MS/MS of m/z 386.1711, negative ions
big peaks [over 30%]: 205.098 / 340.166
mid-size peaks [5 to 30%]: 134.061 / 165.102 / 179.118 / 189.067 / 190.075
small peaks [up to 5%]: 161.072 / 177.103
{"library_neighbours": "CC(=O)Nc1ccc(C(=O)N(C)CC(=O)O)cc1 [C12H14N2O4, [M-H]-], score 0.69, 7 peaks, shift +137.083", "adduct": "[M+HCOO]-", "neutral_mass": "341.1739", "formula": "C19H23N3O3", "smiles": "CC(=O)c1cccc(NC(=O)Cn2c(C)nc(C(C)(C)C)cc2=O)c1", "instrument": "Orbitrap ID-X, MSn scans merged into one pseudo-MS2", "collision_energy": "merged NCE 15/20/40/60"}
